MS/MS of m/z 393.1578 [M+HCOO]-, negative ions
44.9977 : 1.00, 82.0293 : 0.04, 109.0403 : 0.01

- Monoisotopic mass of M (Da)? 348.1598
- What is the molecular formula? C17H21FN4O3
- What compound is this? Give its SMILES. OCc1ccc(CNC(=O)N2CCOC(c3cnn(C)c3)C2)cc1F
- Instrument: Orbitrap ID-X
- Energy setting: 60% (normalized)
